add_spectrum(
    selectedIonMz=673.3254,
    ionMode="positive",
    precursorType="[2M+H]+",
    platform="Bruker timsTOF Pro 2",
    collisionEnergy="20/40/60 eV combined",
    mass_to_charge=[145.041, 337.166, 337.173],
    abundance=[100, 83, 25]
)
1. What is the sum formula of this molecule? C19H20N4O2
2. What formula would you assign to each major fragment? 337.166 C19H21N4O2+; 145.041 C8H5N2O+
3. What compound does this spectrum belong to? 5-[4-(3-methoxyphenyl)piperazine-1-carbonyl]-1H-1,3-benzodiazole
4. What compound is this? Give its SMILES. c1c(OC)cccc1N1CCN(C(=O)c2ccc3[nH]cnc3c2)CC1
